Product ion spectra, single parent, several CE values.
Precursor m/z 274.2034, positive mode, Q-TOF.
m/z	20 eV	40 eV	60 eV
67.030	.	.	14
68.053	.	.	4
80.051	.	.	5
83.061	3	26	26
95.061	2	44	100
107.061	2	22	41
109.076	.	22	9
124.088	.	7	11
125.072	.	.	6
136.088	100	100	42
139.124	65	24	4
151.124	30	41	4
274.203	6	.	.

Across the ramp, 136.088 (C7H10N3+) is the base peak at the low end and 95.061 (C5H7N2+) at the high end.
- Precursor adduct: [M+H]+
- Product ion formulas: 151.124 C9H15N2+, 139.124 C8H15N2+, 136.088 C7H10N3+, 124.088 C6H10N3+, 109.076 C6H9N2+, 107.061 C6H7N2+, 95.061 C5H7N2+, 83.061 C4H7N2+
- State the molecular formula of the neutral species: C15H23N5
- Name: N-[(1-butyl-3-methyl-1H-pyrazol-4-yl)methyl]-4,6-dimethylpyrimidin-2-amine
- Annotated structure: CCCCn1cc(CNc2nc(C)cc(C)n2)c(C)n1
